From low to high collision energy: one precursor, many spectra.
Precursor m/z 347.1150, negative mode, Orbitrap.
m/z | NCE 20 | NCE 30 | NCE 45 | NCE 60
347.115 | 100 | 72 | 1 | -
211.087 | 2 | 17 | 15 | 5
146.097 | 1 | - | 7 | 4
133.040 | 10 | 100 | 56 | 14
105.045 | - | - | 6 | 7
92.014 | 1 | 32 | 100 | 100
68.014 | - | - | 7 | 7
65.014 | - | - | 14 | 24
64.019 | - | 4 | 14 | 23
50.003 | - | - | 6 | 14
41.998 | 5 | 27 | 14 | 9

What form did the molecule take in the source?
[M-H]-
Main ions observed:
133.040 C7H5N2O-, 65.014 C3HN2-, 64.019 C4H2N-, 50.003 C3N-, 41.998 CNO-
Formula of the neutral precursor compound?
C19H16N4O3
What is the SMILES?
c1ccc(NC(=O)c2cc(-c3ccco3)[nH]n2)cc1-c1nc(C)c(C)o1
